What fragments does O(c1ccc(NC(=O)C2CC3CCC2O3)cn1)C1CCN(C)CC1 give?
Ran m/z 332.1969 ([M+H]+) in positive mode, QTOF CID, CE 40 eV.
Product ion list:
70.0659 = 7 | 98.0971 = 100 | 111.0558 = 4 | 137.0349 = 2 | 235.1082 = 63 | 289.1552 = 8 | 332.1971 = 12
CCS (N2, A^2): 197.9
